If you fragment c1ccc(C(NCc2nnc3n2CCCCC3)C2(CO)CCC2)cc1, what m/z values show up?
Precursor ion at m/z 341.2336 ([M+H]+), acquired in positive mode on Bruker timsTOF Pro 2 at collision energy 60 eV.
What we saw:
[83.0486,0.12; 91.0550,0.70; 96.0562,0.46; 128.0622,0.20; 129.0703,0.27; 138.1031,1.00; 142.0780,0.14; 150.1030,0.48]
